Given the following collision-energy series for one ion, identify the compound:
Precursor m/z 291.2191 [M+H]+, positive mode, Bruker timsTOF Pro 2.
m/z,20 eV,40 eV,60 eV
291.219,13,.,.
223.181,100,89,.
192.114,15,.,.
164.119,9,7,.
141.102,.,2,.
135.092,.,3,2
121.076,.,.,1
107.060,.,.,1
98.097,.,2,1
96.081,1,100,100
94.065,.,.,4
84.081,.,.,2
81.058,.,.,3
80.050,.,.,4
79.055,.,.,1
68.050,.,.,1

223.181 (C13H23N2O+) dominates at low energy and 96.081 (C6H10N+) at high energy.
Interpreted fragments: 223.181 C13H23N2O+, 192.114 C10H14N3O+, 96.081 C6H10N+
Which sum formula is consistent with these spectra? C16H26N4O
Which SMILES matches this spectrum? O=C(CN1CCCCC1c1ncc[nH]1)NC1CCCCC1
